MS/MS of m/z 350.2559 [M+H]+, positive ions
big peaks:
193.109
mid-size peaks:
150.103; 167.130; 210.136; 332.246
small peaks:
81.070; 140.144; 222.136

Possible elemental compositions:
C18H31N5O2 (+2.4 ppm), C13H32ClN9 (+4.9 ppm), C17H35NO6 (+6.3 ppm), C13H29F2N9 (-7.9 ppm); 11 CHNOPSFCl formulas within 10 ppm
State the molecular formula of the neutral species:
C18H31N5O2
Q: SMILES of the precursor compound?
CCc1nc2n(n1)CC(NC(=O)NCC(C)(O)C1CCCCC1)CC2
Instrument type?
Bruker timsTOF Pro 2
Which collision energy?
40 eV
CCS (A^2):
192.3
